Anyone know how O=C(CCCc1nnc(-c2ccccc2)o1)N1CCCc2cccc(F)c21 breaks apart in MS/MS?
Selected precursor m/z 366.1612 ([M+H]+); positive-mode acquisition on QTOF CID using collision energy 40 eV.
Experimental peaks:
```
moz=215.082 | y=700 | ion=C12H11N2O2+
moz=187.087 | y=1000
moz=161.072 | y=26
moz=152.088 | y=26 | ion=C9H11FN+
moz=130.066 | y=21
moz=105.034 | y=206
moz=104.050 | y=21
moz=77.039 | y=21
```
Ion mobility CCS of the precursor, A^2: 189.4
